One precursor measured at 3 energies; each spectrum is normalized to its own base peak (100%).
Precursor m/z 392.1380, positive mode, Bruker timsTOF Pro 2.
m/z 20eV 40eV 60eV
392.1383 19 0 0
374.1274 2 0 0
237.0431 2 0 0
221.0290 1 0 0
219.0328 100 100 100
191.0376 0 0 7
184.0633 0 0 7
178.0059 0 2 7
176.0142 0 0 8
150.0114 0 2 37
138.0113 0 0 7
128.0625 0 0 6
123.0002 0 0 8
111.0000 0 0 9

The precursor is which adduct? [M+H]+. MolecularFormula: C19H22ClN3O4. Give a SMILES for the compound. Cc1nn(-c2ccc(Cl)cc2)cc1C(=O)N(CCC(=O)O)C1CCOCC1. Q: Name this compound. 3-{1-[1-(4-chlorophenyl)-3-methyl-1H-pyrazol-4-yl]-N-(oxan-4-yl)formamido}propanoic acid.
